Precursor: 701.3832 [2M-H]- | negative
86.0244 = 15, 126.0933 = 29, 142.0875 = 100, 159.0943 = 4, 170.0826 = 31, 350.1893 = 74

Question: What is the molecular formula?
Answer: C18H26FN3O3
Question: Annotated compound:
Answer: 2-[(butan-2-yl)({2-[4-(2-fluorophenyl)piperazin-1-yl]-2-oxoethyl})amino]acetic acid
Question: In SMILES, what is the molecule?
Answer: CCC(C)N(CC(=O)O)CC(=O)N1CCN(c2ccccc2F)CC1
Question: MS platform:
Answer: Bruker timsTOF Pro 2
Question: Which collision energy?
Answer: 60 eV
Question: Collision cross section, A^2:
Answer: 261.4
